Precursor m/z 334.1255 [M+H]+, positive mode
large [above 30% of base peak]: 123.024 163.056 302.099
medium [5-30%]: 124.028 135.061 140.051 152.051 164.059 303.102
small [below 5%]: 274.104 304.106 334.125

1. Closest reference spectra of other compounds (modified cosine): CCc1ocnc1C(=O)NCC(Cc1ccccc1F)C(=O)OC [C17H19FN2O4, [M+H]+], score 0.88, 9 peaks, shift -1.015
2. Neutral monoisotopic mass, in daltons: 333.1176
3. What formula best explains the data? C18H17F2NO3
4. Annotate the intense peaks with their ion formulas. 302.099 C17H14F2NO2+; 163.056 C10H8FO+; 123.024 C7H4FO+
5. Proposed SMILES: COC(=O)C(CNC(=O)c1ccc(F)cc1)Cc1ccc(F)cc1
6. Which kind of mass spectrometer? Bruker timsTOF Pro 2
7. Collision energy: 20 eV
8. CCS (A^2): 171.3
